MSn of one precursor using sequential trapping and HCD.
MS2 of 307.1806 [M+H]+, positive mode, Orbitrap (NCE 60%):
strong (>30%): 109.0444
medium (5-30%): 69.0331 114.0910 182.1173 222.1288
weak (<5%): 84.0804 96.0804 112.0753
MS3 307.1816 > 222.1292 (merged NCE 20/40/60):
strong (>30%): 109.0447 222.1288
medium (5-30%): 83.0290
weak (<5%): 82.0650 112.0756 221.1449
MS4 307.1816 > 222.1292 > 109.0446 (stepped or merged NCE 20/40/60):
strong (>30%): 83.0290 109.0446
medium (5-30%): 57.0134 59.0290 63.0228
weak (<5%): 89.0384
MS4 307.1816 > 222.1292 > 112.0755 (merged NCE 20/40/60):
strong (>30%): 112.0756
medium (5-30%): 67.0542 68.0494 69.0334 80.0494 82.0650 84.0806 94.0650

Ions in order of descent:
C17H24FN2O2+ -(C4H7NO)-> C13H17FNO+ -(C6H11NO)-> C7H6F+
C17H24FN2O2+ -(C4H7NO)-> C13H17FNO+ -(C7H7F)-> C6H10NO+
FORMULA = C17H23FN2O2
SMILES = O=C(NC1CN(Cc2cccc(F)c2)CCC1CO)C1CC1
